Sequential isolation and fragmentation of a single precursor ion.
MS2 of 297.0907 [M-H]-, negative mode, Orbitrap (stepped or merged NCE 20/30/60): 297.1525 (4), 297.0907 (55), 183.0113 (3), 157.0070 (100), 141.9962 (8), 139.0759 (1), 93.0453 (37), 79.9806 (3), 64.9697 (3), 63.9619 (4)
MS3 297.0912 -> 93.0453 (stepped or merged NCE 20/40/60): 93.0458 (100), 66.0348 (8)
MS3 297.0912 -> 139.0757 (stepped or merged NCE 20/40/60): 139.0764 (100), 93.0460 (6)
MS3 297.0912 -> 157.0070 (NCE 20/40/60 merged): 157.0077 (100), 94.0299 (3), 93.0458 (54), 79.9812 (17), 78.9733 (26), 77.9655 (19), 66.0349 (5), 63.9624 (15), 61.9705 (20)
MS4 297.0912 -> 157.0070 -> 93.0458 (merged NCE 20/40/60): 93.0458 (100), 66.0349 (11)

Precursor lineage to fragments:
C13H17N2O4S- -(C5H6N2O2S)-> C8H11O2-
C13H17N2O4S- -(C8H12O2)-> C5H5N2O2S-
Formula: C13H18N2O4S
Smiles: C(NS(=O)(=O)c1cccnc1)C1CCC(C(=O)O)CC1
